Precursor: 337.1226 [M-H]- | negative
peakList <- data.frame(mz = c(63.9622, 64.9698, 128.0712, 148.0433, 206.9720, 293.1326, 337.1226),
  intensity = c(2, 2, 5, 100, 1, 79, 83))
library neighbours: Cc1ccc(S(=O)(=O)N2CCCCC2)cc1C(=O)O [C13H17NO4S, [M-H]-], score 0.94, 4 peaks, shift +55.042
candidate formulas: C16H22N2O4S (-0.4 ppm), C17H23FN2S2 (+3.6 ppm), C13H23FN2O5S (-3.8 ppm), C17H23O5P (+4.6 ppm); 34 CHNOPSFCl formulas within 5 ppm
formula: C16H22N2O4S
smiles: O=C(O)C1CCCN(S(=O)(=O)N(Cc2ccccc2)C2CC2)C1
instrument: Orbitrap ID-X
collision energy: NCE 20%
